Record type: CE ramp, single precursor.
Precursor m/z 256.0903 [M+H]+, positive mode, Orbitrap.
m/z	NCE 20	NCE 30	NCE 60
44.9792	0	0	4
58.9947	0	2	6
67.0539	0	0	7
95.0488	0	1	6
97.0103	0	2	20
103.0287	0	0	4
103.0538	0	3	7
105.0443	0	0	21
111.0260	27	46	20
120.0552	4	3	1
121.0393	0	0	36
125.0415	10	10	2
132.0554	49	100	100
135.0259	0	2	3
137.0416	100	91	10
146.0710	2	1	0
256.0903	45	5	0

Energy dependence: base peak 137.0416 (C8H9S+) at low CE -> 132.0554 (C7H6N3+) at high CE.
FORMULA	C14H13N3S
SMILES	CC1c2ccsc2CCN1c1ccc(C#N)cn1
